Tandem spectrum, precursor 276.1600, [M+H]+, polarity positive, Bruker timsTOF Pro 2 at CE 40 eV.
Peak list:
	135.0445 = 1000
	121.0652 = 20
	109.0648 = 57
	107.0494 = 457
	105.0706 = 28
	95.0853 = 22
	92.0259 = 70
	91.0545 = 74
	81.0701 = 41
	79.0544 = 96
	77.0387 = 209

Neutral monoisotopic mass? 275.1521
Determine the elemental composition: C16H21NO3
Write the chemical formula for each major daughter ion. 135.0445 C8H7O2+; 109.0648 C7H9O+; 107.0494 C7H7O+; 92.0259 C6H4O+; 91.0545 C7H7+; 81.0701 C6H9+; 79.0544 C6H7+; 77.0387 C6H5+
Name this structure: 3-methoxy-N-({6-oxaspiro[2.5]octan-1-yl}methyl)benzamide
Translate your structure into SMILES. C1CC2(CCO1)CC2CNC(=O)c1cccc(OC)c1
